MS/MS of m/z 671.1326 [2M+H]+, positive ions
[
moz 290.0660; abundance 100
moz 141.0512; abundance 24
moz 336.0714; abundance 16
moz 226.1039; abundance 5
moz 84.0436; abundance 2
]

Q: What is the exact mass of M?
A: 335.0639
Q: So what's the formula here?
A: C13H15F2NO5S
Q: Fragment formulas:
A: 141.0512 C8H7F2+
Q: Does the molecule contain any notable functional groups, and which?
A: carboxylic acid, sulfonamide, benzene ring, morpholine, aryl fluoride
Q: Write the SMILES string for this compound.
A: S(=O)(=O)(CCc1c(F)cccc1F)N1CCOC(C(=O)O)C1
Q: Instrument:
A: Bruker timsTOF Pro 2
Q: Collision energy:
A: 40 eV
Q: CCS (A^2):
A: 228.8
